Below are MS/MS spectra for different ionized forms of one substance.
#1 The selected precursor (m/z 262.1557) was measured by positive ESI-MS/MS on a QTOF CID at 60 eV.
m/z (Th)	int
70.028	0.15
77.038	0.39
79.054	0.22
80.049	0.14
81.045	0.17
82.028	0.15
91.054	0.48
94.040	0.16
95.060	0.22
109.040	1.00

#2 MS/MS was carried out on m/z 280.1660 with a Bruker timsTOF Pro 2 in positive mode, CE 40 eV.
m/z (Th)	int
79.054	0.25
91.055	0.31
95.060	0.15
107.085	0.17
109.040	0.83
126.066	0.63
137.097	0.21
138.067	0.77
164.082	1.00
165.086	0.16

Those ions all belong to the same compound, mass 279.1590 from 262.1557 as [M+H-H2O]+, 279.1587 from 280.1660 as [M+H]+.
Formula: C14H21N3O3
Fragments: from the [M+H]+ precursor, 164.082 C8H10N3O+, 138.067 C6H8N3O+, 126.066 C5H8N3O+, 109.040 C5H5N2O+, 91.055 C7H7+
Smiles: COc1ccnc(NCC2(C3(O)CCOCC3)CC2)n1
Name: 4-(1-{[(4-methoxypyrimidin-2-yl)amino]methyl}cyclopropyl)oxan-4-ol
